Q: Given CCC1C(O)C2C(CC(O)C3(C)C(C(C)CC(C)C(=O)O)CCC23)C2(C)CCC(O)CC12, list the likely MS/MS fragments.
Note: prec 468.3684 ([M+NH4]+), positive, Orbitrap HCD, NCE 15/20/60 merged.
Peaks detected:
Tall [>30%]: 397.3103	415.3231. Medium [5-30%]: 133.1010	145.1012	175.1485.
